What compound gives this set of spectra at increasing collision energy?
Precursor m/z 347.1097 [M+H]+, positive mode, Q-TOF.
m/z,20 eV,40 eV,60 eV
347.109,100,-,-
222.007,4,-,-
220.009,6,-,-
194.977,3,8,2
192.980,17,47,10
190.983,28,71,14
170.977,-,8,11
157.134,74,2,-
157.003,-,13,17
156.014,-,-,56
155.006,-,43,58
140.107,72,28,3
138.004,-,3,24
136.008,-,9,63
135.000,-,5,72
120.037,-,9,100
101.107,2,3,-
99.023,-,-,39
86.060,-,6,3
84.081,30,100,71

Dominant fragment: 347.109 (C16H22Cl2FN2O+) at low energy, 120.037 (C8H5F+) at high energy.
Question: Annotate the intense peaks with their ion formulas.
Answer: 190.983 C8H6Cl2F+, 157.134 C8H17N2O+, 156.014 C8H6ClF+, 155.006 C8H5ClF+, 140.107 C8H14NO+, 136.008 C8H5Cl+, 135.000 C8H4Cl+, 120.037 C8H5F+
Question: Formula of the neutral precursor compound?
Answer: C16H21Cl2FN2O
Question: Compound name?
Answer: 1-(4-{[1-(2,6-dichloro-3-fluorophenyl)ethyl]amino}piperidin-1-yl)propan-1-one
Question: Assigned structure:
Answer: CCC(=O)N1CCC(NC(C)c2c(Cl)ccc(F)c2Cl)CC1
